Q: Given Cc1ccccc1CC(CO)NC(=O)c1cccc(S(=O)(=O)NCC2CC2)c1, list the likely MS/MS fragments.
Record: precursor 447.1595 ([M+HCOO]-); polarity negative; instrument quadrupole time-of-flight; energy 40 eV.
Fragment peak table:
```text
- 134.028 8
- 210.023 3
- 210.059 30
- 253.065 100
- 294.067 2
- 295.077 6
- 371.145 4
- 383.144 2
- 401.156 29
```
